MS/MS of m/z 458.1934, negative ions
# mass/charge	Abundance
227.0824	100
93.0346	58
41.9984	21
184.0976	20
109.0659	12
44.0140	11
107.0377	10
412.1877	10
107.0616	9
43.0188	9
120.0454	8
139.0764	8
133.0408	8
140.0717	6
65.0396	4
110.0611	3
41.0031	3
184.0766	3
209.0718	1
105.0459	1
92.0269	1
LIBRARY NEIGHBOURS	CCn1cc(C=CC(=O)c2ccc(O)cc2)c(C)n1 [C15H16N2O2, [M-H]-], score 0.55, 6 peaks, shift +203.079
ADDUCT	[M+HCOO]-
CANDIDATE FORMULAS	C22H27N3O5 (+0.3 ppm), C20H29F2N3O2S (+0.8 ppm), C13H29F2N9S2 (-0.8 ppm), C22H33ClFNOS (-0.8 ppm), C20H32NO6P (-3.7 ppm); 44 CHNOPSFCl formulas within 5 ppm
FORMULA	C22H27N3O5
FRAGMENTS	412.1877 C22H26N3O5-; 227.0824 C13H11N2O2-; 184.0976 C9H14NO3-; 109.0659 C7H9O-; 107.0377 C6H5NO-; 93.0346 C6H5O-; 44.0140 CH2NO-; 41.9984 CNO-
DIAGNOSTIC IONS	41.9984 = cyanate
SMILES	c1cccc(C(N)=O)c1Oc1ccc(NC(=O)NC(CCO)C2CCOCC2)cc1
INSTRUMENT	Orbitrap ID-X, MSn scans merged into one pseudo-MS2
COLLISION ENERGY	stepped or merged NCE 15/20/40/60
